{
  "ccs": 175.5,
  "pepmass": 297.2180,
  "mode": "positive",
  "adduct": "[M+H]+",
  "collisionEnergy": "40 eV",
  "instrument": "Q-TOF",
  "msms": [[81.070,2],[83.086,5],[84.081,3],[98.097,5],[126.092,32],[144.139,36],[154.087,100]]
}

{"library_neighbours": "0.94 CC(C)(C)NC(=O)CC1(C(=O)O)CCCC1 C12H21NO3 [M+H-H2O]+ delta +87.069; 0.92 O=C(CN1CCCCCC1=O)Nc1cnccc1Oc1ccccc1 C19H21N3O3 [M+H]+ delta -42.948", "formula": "C16H28N2O3", "fragments": "154.087 C8H12NO2+, 144.139 C8H18NO+, 126.092 C7H12NO+", "smiles": "O=C1NCCCCC1CC(=O)N1CCC(CCCO)CC1"}
